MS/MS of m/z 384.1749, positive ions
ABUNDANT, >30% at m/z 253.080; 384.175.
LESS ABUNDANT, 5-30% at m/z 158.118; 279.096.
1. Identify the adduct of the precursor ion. [M+H]+
2. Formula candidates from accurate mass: C12H27FN7O2PS (+2.0 ppm), C21H25N3O2S (+2.3 ppm), C13H30ClN7S2 (-4.3 ppm); 37 CHNOPSFCl formulas within 5 ppm
3. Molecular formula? C21H25N3O2S
4. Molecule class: Dibenzothiazepines
5. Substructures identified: alcohol; tertiary amine; benzene ring; piperazine
6. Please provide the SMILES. OCCOCCN1CCN(C2=Nc3ccccc3Sc3ccccc32)CC1
7. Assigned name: quetiapine
8. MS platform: Orbitrap ID-X
9. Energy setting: NCE 20
